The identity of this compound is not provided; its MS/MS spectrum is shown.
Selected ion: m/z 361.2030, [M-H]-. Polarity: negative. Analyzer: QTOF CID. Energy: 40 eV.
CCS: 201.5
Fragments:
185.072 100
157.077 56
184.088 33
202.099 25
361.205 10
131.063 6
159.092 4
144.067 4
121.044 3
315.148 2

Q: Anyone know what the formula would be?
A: C22H26N4O
Q: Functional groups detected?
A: amide, aniline nitrogen, benzene ring, imidazole
Q: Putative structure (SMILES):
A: Cc1cccc2[nH]c(CCC(=O)NCC3CCN(C)c4ccccc43)nc12
